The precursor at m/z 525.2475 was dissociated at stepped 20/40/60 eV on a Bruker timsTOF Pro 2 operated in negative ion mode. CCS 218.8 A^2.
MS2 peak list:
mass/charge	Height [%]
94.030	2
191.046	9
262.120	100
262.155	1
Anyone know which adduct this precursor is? [2M-H]-
Determine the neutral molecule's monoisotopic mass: 263.1270
Q: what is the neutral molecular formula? C13H17N3O3
Report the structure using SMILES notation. CC(NC(=O)c1cncc(O)c1)C(=O)N1CCCC1
